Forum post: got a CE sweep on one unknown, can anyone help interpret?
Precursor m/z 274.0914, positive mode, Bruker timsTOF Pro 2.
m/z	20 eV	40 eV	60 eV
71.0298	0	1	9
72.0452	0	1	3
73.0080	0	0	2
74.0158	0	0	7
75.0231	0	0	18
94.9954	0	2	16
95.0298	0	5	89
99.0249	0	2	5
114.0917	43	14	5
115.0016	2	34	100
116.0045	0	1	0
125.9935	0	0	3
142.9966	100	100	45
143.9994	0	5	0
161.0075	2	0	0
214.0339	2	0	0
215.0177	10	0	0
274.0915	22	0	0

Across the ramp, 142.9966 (C6H4FOS+) is the base peak at the low end and 115.0016 (C5H4FS+) at the high end.
Which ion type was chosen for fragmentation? [M+H]+. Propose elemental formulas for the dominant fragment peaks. 215.0177 C9H8FO3S+; 142.9966 C6H4FOS+; 115.0016 C5H4FS+; 114.0917 C6H12NO+; 95.0298 C6H4F+; 94.9954 C5H3S+; 75.0231 C6H3+. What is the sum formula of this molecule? C12H16FNO3S. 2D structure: CCCNC(=O)CCS(=O)(=O)c1ccc(F)cc1.
